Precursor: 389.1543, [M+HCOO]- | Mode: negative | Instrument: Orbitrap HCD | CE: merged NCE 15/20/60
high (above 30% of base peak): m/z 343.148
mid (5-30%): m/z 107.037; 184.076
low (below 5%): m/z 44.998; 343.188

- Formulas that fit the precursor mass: C19H24N2O2S (+0.7 ppm), C14H27F3N2S2 (-2.0 ppm), C16H22F2N2O4 (+3.9 ppm); 31 CHNOPSFCl formulas within 5 ppm
- Molecular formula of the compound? C19H24N2O2S
- Losses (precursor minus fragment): CH2O2 (formic acid from the adduct) to 343.148
- Enter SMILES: CC(C)OCCCNC(=S)Nc1ccc(Oc2ccccc2)cc1
